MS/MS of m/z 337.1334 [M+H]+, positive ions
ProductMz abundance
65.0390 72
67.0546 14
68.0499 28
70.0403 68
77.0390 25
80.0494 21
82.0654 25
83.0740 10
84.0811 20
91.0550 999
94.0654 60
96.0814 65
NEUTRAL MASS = 336.1256
FORMULA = C15H20N4O3S
SMILES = Cc1ccccc1S(=O)(=O)N1CCCC(O)(Cn2ccnn2)C1
INSTRUMENT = Bruker timsTOF Pro 2
COLLISION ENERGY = 60 eV
CCS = 175.0
